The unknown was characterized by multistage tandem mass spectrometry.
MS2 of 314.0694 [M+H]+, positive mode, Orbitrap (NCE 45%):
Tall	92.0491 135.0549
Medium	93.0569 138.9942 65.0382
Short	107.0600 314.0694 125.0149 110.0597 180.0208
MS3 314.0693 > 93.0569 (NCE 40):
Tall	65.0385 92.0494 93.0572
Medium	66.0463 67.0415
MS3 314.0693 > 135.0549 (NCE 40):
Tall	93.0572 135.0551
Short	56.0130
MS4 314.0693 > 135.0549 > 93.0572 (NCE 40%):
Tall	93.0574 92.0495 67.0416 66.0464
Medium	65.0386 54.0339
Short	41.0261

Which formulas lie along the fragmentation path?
C16H13ClN3O2+ -(C10H6ClN2O2)-> C6H7N+
C16H13ClN3O2+ -(C9H6ClNO)-> C7H7N2O+ -(CNO)-> C6H7N+
{"formula": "C16H12ClN3O2", "smiles": "O=C(NCc1cccnc1)c1cc(-c2ccccc2Cl)on1"}
